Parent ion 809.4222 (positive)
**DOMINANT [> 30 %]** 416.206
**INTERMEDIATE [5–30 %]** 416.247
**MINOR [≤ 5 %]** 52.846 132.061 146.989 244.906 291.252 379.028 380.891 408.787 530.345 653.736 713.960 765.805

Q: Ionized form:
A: [2M+Na]+
Q: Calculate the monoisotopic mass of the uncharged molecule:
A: 393.2165
Q: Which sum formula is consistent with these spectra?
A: C22H27N5O2
Q: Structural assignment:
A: Cc1nc(-c2ccccc2)ncc1C(=O)NC1CCN(C2CCN(C)C2=O)CC1
Q: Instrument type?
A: Bruker timsTOF Pro 2
Q: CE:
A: 60 eV
Q: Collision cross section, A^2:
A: 287.5
